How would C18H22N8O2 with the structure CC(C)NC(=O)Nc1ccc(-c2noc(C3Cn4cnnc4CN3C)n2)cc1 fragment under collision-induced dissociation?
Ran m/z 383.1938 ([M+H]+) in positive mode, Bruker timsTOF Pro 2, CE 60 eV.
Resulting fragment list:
'68.049','10' <C4H6N+>;'70.040','19' <C2H4N3+>;'82.065','10';'83.048','22';'83.060','12' <C4H7N2+>;'90.034','14' <C6H4N+>;'93.058','36' <C6H7N+>;'96.056','34' <C4H6N3+>;'105.045','11' <C6H5N2+>;'106.066','16';'109.076','20' <C6H9N2+>;'110.072','11' <C5H8N3+>;'111.067','10' <C4H7N4+>;'123.067','25' <C5H7N4+>;'132.054','100' <C7H6N3+>;'134.072','18' <C7H8N3+>;'137.082','42' <C6H9N4+>;'158.035','45' <C8H4N3O+>;'172.051','19' <C9H6N3O+>;'186.030','19' <C9H4N3O2+>
Ion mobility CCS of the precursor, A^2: 206.0
